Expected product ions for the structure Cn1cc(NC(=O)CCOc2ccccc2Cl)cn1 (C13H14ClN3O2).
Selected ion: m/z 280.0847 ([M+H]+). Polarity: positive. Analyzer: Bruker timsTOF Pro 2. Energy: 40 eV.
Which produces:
71.0601/9, 77.0387/11 = C6H5+, 96.0557/100 = C4H6N3+, 97.0633/29, 98.0712/23 = C4H8N3+,
110.0720/8 = C5H8N3+, 110.9999/10 = C6H4Cl+, 113.0153/18 = C6H6Cl+, 124.0510/71 = C5H6N3O+, 141.0106/31 = C7H6ClO+,
152.0823/14 = C7H10N3O+
Ion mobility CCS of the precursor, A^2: 165.2
